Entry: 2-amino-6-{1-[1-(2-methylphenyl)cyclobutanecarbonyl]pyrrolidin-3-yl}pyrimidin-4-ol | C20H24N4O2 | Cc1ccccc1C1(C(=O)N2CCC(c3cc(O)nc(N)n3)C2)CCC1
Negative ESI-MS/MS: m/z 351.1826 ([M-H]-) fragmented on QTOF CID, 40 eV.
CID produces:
productMz = [119.0612, 262.0974, 281.1303, 282.1238, 306.1269, 309.1635, 323.1516]
RelativeIntensity = [9, 4, 43, 7, 5, 4, 100]
annotation = ["C7H7N2-", "", "", "C16H16N3O2-", "C18H16N3O2-", "", "C18H19N4O2-"]
Ion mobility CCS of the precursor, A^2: 212.3
